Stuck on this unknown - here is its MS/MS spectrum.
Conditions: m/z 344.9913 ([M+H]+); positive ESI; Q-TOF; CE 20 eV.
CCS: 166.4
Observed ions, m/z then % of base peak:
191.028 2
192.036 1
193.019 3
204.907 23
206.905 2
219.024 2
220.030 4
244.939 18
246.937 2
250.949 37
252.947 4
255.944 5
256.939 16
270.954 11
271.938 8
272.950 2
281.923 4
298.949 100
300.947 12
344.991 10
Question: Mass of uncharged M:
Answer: 343.9830
Question: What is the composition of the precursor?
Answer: C12H14BrN2O3S+
Question: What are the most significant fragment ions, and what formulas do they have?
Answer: 298.949 C10H8BrN2O2S+; 250.949 C6H8BrN2O2S+; 204.907 C4H2BrN2OS+
Question: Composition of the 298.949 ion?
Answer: C10H8BrN2O2S+
Question: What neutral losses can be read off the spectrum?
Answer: C2H6O (ethanol) to 298.949
Question: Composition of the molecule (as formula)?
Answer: C12H13BrN2O3S
Question: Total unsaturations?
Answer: 7
Question: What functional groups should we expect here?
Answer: ester, amide, thiazole, aryl bromide, alkyne
Question: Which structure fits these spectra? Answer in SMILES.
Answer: O=C(OCC)c1nc(NC(=O)CCCC#C)sc1Br
